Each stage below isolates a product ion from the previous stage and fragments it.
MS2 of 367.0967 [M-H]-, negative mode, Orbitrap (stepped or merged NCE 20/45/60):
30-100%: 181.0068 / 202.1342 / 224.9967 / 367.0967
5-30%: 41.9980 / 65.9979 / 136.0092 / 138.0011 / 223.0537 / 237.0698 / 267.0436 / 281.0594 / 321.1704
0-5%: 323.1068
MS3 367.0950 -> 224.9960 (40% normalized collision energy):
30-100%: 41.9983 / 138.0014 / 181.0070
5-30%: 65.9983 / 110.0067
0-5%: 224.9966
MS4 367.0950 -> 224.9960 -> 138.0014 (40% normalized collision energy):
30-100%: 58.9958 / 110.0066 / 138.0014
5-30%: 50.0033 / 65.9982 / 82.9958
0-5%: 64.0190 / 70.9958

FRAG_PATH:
C16H19N2O6S- -(C8H14O2)-> C8H5N2O4S-
formula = C16H20N2O6S
smiles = Cc1c(C(=O)O)sc2[nH]c(=O)n(C(C)(C)C(=O)OC(C)(C)C)c(=O)c12
